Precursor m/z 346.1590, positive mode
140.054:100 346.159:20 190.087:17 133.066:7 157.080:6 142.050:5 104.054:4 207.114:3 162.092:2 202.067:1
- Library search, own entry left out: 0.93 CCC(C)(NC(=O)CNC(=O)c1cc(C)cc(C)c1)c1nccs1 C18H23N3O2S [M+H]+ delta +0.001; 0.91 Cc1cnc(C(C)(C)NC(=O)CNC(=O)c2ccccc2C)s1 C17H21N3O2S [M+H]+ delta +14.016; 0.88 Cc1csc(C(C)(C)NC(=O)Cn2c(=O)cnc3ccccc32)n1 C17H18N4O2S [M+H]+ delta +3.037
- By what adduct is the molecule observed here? [M+H]+
- Neutral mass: 345.1511
- Possible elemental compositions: C16H17F2N7 (+1.1 ppm), C18H23N3O2S (+1.8 ppm), C14H29ClFNO3S (-6.8 ppm), C13H21F2N7S (-8.7 ppm); 57 CHNOPSFCl formulas within 10 ppm
- Molecular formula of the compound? C18H23N3O2S
- Index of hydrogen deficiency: 9
- Functional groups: amide; benzene ring; thiazole
- Candidate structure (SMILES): Cc1cc(C)cc(C(=O)NCC(=O)NC(C)(C)c2nc(C)cs2)c1
- Instrument: Bruker timsTOF Pro 2
- CE: 20 eV
- CCS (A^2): 184.3
